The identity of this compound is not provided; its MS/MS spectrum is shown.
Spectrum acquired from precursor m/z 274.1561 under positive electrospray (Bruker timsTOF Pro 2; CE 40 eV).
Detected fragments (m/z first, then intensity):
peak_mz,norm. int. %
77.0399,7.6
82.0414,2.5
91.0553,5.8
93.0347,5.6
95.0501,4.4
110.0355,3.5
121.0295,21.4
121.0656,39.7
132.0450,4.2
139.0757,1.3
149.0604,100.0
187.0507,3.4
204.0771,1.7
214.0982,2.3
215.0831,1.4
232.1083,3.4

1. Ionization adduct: [M+H]+
2. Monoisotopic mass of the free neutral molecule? 273.1477
3. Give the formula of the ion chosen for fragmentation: C15H20N3O2+
4. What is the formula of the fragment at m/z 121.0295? C7H5O2+
5. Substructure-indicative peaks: 77.0399 = phenyl
6. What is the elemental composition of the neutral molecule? C15H19N3O2
7. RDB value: 8
8. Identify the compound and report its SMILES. CCOc1cccc(C(=O)Nc2cnn(C(C)C)c2)c1
